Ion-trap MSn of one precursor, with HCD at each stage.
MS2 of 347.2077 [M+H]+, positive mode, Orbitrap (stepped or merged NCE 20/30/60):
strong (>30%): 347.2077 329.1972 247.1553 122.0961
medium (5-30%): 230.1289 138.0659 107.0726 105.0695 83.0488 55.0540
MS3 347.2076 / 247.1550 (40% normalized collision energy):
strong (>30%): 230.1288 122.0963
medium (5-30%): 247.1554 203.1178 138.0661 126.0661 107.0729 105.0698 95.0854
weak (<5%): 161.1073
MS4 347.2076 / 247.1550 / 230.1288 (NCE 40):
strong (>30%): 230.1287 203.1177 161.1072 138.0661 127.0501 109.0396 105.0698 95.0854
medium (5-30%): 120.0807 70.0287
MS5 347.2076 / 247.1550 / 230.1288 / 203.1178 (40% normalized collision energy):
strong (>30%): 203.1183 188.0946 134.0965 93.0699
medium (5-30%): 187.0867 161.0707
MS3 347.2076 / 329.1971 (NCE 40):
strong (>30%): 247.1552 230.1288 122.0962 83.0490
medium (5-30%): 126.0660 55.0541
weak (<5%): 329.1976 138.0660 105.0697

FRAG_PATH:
C18H27N4O3+, minus C5H8O2 gives C13H19N4O+, minus H3N gives C13H16N3O+, minus CHN gives C12H15N2O+
C18H27N4O3+, minus H2O gives C18H25N4O2+
Provide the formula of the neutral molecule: C18H26N4O3. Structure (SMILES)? COc1ccnc(NCC23CC(NC(=O)C4CC4C)(C2)C(C)(C)O3)n1.
